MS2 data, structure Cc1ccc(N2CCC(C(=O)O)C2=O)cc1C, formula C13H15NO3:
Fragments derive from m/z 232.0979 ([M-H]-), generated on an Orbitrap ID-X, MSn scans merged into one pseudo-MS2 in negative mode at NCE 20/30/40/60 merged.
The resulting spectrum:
188.108 | 100.0 [C12H14NO-]
160.113 | 88.9 [C11H14N-]
232.097 | 36.4 [C13H14NO3-]
44.998 | 11.6 [CHO2-]
